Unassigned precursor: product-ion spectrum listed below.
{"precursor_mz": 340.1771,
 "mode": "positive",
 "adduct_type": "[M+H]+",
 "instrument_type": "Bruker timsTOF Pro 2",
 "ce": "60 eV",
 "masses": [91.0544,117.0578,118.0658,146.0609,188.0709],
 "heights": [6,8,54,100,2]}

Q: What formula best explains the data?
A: C18H21N5O2
Q: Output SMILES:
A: CC(=O)N1CCc2cc(C(=O)N3CCCC(n4cncn4)C3)ccc21
